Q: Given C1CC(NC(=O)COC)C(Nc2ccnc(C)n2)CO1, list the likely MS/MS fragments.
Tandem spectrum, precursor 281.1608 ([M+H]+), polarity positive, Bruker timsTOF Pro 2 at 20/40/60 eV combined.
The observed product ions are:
83.049  10 <C5H7O+>
93.045  4 <C5H5N2+>
95.061  6 <C5H7N2+>
110.072  27 <C5H8N3+>
122.072  10 <C6H8N3+>
136.088  7 <C7H10N3+>
162.103  5 <C9H12N3+>
164.082  7 <C8H10N3O+>
192.114  12 <C10H14N3O+>
231.124  5 <C12H15N4O+>
263.151  16 <C13H19N4O2+>
281.161  100 <C13H21N4O3+>
Collision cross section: 167.7
